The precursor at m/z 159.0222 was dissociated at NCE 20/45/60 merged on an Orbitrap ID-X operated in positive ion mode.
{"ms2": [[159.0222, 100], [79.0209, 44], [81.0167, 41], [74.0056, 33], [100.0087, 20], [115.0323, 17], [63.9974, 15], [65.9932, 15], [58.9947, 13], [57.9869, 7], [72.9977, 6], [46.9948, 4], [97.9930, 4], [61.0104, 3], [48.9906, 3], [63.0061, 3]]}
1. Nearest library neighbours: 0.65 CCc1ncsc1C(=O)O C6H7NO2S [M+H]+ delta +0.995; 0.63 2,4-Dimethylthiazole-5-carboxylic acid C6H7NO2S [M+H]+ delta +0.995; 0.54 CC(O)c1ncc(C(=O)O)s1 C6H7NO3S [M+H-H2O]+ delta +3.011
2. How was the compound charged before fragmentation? [M+H]+
3. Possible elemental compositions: C5H6N2O2S (-0.5 ppm), C4H8ClFO3 (+2.0 ppm), C3H8FO4P (+3.2 ppm)
4. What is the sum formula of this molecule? C5H6N2O2S
5. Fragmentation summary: 115.0323 C4H7N2S+, 100.0087 C3H4N2S+, 97.9930 C3H2N2S+
6. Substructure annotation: carboxylic acid, thiazole
7. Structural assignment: CNc1ncc(C(=O)O)s1
